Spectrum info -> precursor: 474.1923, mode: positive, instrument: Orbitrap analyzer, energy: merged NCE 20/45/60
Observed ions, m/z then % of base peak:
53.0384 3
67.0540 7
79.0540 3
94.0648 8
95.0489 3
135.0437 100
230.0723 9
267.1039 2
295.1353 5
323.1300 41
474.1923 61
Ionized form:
[M+H]+
Candidate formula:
C26H24FN5O3
Q: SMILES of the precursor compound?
O=C(NCc1ccc2c(c1)OCO2)C1CCCN(c2nccn3nc(-c4ccc(F)cc4)cc23)C1
Q: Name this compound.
N-[(2H-1,3-BENZODIOXOL-5-YL)METHYL]-1-[2-(4-FLUOROPHENYL)PYRAZOLO[1,5-A]PYRAZIN-4-YL]PIPERIDINE-3-CARBOXAMIDE
